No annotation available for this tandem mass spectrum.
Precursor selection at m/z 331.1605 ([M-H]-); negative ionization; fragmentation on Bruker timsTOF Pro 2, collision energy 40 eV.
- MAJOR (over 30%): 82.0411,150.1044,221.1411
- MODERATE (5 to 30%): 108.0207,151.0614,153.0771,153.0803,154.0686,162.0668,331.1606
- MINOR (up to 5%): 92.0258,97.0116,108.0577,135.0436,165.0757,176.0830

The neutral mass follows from [M-H]- as 331.1605 + 1.0073 = 332.1678 Da.
formula_candidates=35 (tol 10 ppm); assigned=C17H24N4OS; error=+2.1 ppm; rdbe=8
Main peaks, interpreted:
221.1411 C11H17N4O-, loss of C6H6S
162.0668 C8H8N3O-, loss of C9H15NS
154.0686 C8H12NS-, loss of C9H11N3O
151.0614 C6H7N4O-, loss of C11H16S
150.1044 C8H12N3-, loss of C9H11NOS
108.0207 C4H2N3O-, loss of C13H21NS
82.0411 C3H4N3-, loss of C14H19NOS
These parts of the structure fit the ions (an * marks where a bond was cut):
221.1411 *N(C)CC(=O)Nc1ccnn1C1CCCC1
154.0686 *CN(C)Cc1sccc1C
151.0614 *N(C)CC(=O)Nc1ccnn1*
150.1044 *Nc1ccnn1C1CCCC1
The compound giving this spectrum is N-(1-cyclopentyl-1H-pyrazol-5-yl)-2-{methyl[(3-methylthiophen-2-yl)methyl]amino}acetamide, C17H24N4OS, SMILES Cc1ccsc1CN(C)CC(=O)Nc1ccnn1C1CCCC1.
